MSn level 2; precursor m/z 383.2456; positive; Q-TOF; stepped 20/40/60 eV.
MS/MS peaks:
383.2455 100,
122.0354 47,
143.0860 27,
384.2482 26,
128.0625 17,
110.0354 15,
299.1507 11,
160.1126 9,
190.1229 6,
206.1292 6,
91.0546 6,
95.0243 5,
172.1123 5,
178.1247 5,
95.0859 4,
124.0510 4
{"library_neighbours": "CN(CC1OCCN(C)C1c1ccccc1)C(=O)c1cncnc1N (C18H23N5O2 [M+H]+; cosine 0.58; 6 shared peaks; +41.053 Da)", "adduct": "[M+H]+", "candidate_formulas": "C22H30N4O2 (+3.8 ppm), C17H31ClN8 (+6.0 ppm), C27H30N2 (-6.7 ppm), C21H34O6 (+7.3 ppm), C17H39N2O3PS (-9.4 ppm); 42 CHNOPSFCl formulas within 10 ppm", "formula": "C22H30N4O2", "fragments": "299.1507 C16H19N4O2+; 143.0860 C11H11+; 128.0625 C10H8+; 122.0354 C5H4N3O+; 110.0354 C4H4N3O+", "rdbe": "10", "smiles": "CC(C)(C)C1CCNc2c(C(=O)NCC3(c4ccccc4)CC(O)C3)cnn21"}
